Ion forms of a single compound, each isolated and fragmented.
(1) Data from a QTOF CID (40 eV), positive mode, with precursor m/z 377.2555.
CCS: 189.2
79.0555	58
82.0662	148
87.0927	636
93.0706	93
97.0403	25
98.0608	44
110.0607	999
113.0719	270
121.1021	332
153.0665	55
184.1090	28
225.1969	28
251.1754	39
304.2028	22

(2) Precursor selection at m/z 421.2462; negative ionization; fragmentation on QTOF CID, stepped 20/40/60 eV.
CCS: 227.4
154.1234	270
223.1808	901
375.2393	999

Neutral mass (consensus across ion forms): 376.2482 from 377.2555 as [M+H]+, 376.2480 from 421.2462 as [M+HCOO]-
FORMULA	C20H32N4O3
FRAGMENTS	from the [M+HCOO]- precursor, 375.2393 C20H31N4O3-, 223.1808 C13H23N2O-, 154.1234 C9H16NO-
SMILES	CCc1ncc(CNC(=O)N2CCN(C(=O)CCC3CCCCC3)CC2)o1
